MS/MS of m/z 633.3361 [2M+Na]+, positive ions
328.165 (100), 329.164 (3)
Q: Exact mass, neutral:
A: 305.1739
Q: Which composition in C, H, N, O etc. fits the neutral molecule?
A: C16H23N3O3
Q: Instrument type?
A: Bruker timsTOF Pro 2
Q: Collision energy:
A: 20 eV
Q: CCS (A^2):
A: 250.0
